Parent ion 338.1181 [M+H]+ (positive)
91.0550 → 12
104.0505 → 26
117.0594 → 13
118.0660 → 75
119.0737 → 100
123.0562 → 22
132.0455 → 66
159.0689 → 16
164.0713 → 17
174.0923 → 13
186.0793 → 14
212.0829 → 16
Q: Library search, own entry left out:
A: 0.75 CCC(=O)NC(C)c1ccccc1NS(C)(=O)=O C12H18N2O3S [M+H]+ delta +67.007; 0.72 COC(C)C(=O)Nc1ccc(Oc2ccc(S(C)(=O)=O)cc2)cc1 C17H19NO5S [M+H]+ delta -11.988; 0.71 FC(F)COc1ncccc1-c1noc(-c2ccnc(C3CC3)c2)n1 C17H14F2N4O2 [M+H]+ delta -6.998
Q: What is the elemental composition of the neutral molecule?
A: C15H19N3O4S
Q: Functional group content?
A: ester, methoxy, aniline nitrogen, sulfonamide, benzene ring, imidazole
Q: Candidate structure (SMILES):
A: CCc1cccc(C(=O)OC)c1NS(=O)(=O)c1cn(C)c(C)n1
Q: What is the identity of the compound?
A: methyl 2-(1,2-dimethyl-1H-imidazole-4-sulfonamido)-3-ethylbenzoate
Q: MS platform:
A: Bruker timsTOF Pro 2
Q: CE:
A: 60 eV
